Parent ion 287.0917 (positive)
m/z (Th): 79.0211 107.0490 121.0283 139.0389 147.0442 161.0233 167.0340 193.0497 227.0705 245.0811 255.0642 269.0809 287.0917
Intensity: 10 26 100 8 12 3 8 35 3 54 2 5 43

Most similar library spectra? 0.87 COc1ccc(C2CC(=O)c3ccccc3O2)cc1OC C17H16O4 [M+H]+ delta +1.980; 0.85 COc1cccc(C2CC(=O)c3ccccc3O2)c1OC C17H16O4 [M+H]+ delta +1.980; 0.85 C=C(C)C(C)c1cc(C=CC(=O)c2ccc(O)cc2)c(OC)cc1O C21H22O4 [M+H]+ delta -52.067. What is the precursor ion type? [M+H]+. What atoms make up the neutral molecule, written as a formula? C16H14O5. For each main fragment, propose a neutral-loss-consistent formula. 269.0809 C16H13O4+, 245.0811 C14H13O4+, 193.0497 C10H9O4+, 147.0442 C9H7O2+, 139.0389 C7H7O3+, 121.0283 C7H5O2+, 107.0490 C7H7O+. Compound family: Phenylpropanoids and polyketides > Linear 1,3-diarylpropanoids > Chalcones and dihydrochalcones. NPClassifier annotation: Shikimates and Phenylpropanoids / Flavonoids / Chalcones. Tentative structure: COc1c(C=CC(=O)c2ccc(O)cc2)ccc(O)c1O. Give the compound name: Licochalcone B. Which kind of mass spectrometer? Orbitrap ID-X. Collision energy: 20% (normalized).
